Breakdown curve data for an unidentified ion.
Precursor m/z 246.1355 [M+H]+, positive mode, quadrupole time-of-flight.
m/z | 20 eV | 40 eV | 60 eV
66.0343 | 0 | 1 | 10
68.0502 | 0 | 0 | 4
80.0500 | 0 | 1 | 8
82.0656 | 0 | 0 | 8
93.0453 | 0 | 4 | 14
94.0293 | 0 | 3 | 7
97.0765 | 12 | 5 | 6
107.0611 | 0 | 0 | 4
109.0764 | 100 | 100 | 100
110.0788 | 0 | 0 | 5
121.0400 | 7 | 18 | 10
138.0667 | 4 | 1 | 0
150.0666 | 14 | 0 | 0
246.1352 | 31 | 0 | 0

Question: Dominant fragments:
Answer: 150.0666 C7H8N3O+, 121.0400 C6H5N2O+, 109.0764 C6H9N2+, 97.0765 C5H9N2+, 93.0453 C5H5N2+
Question: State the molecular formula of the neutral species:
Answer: C12H15N5O
Question: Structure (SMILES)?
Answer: Cc1ncncc1C(=O)NCc1cnn(C)c1C
